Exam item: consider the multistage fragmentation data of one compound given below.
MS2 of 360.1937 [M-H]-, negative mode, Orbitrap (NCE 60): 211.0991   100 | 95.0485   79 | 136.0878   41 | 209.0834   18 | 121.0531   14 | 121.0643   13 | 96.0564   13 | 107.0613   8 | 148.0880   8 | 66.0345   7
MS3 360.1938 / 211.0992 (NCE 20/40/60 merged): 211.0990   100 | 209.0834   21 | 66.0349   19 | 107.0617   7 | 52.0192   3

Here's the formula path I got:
C20H22N7-, minus C8H11N3 gives C12H11N4-
Which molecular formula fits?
C20H23N7
Enter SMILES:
C1CCC(c2n[nH]c(C)n2)CN1c1nc(-c2cccnc2)nc2c1CCC2
